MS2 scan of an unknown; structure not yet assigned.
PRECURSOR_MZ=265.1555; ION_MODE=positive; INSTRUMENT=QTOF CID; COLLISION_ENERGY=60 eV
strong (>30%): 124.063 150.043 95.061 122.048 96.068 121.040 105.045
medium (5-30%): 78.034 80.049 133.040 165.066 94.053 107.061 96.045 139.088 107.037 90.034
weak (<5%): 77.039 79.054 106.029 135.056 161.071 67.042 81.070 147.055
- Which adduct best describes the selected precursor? [M+H]+
- Formula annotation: C14H20N2O3
- Annotated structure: COc1ccc(NC(=O)C2CCCOC2C)c(C)n1
